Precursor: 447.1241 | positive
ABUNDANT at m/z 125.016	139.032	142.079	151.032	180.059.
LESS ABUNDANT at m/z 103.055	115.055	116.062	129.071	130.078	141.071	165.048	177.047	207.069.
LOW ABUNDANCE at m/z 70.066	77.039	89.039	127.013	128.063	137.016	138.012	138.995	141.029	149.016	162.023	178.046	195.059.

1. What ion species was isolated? [M+H]+
2. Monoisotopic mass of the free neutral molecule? 446.1164
3. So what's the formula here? C23H24Cl2N2O3
4. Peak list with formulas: 180.059 C10H11ClN+; 142.079 C11H10+; 125.016 C7H6Cl+
5. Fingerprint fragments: 125.016 = chlorobenzyl
6. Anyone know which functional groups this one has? amide, lactam, benzene ring, aryl chloride
7. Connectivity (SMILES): O=C1C(NC(=O)C2(c3ccccc3Cl)CCOCC2)CCCN1c1ccccc1Cl
8. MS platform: Bruker timsTOF Pro 2
9. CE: 60 eV
10. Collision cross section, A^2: 200.2
